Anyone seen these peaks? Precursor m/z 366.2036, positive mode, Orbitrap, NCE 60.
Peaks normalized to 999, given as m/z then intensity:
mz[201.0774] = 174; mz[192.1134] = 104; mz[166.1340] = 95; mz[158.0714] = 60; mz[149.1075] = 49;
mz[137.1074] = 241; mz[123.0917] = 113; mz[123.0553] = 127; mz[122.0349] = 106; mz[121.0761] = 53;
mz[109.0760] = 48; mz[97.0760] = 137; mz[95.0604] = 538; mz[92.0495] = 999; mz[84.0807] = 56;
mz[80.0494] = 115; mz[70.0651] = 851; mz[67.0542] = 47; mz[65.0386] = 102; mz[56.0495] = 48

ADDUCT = [M+H]+
FORMULA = C19H23N7O
SMILES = c1(NC(=O)N2CCCC(c3ccnn3C)C2)ccn(Cc2ccncc2)n1
